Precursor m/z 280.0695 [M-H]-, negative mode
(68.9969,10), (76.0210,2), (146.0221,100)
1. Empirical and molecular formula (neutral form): C13H10F3N3O
2. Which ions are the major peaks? 146.0221 C6H3F3N-; 68.9969 CF3-
3. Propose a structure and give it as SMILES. O=C(NCc1ccccn1)c1ccc(C(F)(F)F)nc1
4. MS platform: Bruker timsTOF Pro 2
5. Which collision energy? 40 eV
6. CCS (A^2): 159.7
